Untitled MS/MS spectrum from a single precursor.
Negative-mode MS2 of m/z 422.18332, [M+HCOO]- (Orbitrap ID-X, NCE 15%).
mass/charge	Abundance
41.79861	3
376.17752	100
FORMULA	C21H23N5O2
SMILES	O=C(c1ccc2nc[nH]c2c1)N1CCC(Cn2nc3c(cc2=O)CCC3)CC1
NAME	2-{[1-(1H-1,3-benzodiazole-5-carbonyl)piperidin-4-yl]methyl}-2H,3H,5H,6H,7H-cyclopenta[c]pyridazin-3-one
